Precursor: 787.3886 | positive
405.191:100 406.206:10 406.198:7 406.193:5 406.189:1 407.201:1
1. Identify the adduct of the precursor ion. [2M+Na]+
2. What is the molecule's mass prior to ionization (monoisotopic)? 382.2005
3. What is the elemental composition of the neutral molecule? C21H26N4O3
4. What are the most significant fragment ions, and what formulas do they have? 405.191 C21H26N4NaO3+
5. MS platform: Bruker timsTOF Pro 2
6. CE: 20 eV
7. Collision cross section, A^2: 267.8
